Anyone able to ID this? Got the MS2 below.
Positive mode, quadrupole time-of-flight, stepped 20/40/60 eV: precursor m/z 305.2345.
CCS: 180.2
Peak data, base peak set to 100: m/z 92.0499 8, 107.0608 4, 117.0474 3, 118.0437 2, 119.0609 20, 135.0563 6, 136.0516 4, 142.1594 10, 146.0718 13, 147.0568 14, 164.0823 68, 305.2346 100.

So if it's [M+H]+, the molecule itself is 305.2345 - 1.0073 = 304.2272 Da.
Even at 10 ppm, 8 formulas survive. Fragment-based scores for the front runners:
C14H29FN4O2 -0.8 ppm, 11%
C15H33N2O2P -2.4 ppm, 11%
C17H28N4O +3.0 ppm, 96%
C10H25FN10 +8.1 ppm, 55%
The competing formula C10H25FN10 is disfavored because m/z 147.0568, explained by C17H28N4O as C8H7N2O+, is not a subformula ion of it.
C17H28N4O (+3.0 ppm, RDBE 6) gives the best fit to the product ions.
Identify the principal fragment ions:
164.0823 C8H10N3O+, loss of C9H19N
147.0568 C8H7N2O+, loss of C9H22N2
146.0718 C8H8N3+, loss of C9H21NO
142.1594 C9H20N+, loss of C8H9N3O
135.0563 C7H7N2O+, loss of C10H22N2
119.0609 C7H7N2+, loss of C10H22N2O
92.0499 C6H6N+, loss of C11H23N3O
Candidate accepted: c1(C2CCNC2)[nH]ncc1C(=O)N(C)C1CC(C(C)(C)C)C1, C17H28N4O.
